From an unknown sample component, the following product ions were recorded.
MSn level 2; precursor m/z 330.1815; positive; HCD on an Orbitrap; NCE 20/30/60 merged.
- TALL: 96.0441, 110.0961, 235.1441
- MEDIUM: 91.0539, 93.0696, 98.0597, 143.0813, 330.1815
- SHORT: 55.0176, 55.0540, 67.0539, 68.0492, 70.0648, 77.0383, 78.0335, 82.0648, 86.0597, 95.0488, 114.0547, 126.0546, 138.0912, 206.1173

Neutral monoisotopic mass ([M+H]+): 330.1815 - 1.0073 = 329.1742 Da
My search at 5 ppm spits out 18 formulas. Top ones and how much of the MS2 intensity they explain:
C18H23N3O3 +0.9 ppm, 100%
C11H23N9OS -1.2 ppm, 89%
C15H24FN3O4 -2.6 ppm, 100%
C13H24ClN7O +3.5 ppm, 89%
C12H24N7O2P +4.0 ppm, 100%
Tied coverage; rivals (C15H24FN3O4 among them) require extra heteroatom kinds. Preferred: C18H23N3O3, +0.9 ppm, RDBE 9.
Subformula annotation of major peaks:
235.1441 C13H19N2O2+, loss of C5H5NO
143.0813 C6H11N2O2+, loss of C12H13NO
110.0961 C7H12N+, loss of C11H12N2O3
96.0441 C5H6NO+, loss of C13H18N2O2
93.0696 C7H9+, loss of C11H15N3O3
Output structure O=C1CCC(C(=O)N2C3CCC2CC(Oc2ccccn2)C3)CN1, formula C18H23N3O3.
